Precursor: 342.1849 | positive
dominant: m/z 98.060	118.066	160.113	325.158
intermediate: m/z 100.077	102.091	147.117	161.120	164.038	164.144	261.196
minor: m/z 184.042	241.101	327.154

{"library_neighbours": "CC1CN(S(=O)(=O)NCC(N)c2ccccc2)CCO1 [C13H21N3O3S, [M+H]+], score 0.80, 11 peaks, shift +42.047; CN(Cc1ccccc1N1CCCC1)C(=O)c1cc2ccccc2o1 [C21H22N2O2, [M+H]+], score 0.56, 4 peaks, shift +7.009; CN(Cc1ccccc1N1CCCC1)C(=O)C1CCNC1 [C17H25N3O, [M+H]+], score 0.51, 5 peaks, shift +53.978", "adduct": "[M+H]+", "formula": "C16H27N3O3S", "precursor_ion": "C16H28N3O3S+", "fragments": "325.158 C16H25N2O3S+; 118.066 C8H8N+; 98.060 C5H8NO+", "rdbe": "5", "smiles": "CC1CN(S(=O)(=O)NCC(N)c2ccc(C(C)C)cc2)CCO1", "name": "N-{2-amino-2-[4-(propan-2-yl)phenyl]ethyl}-2-methylmorpholine-4-sulfonamide", "instrument": "Bruker timsTOF Pro 2", "collision_energy": "20 eV", "ccs": "190.8"}
